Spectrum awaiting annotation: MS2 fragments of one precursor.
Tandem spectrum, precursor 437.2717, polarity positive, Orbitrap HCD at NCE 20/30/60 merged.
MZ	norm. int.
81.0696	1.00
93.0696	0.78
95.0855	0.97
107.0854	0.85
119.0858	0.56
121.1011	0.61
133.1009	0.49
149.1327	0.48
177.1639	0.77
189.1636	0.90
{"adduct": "[M+H-2H2O]+", "formula": "C25H44O6S", "smiles": "CCC1C(O)C2C3CCC(C(C)CCOS(=O)(=O)O)C3(C)CCC2C2(C)CCC(O)CC12"}
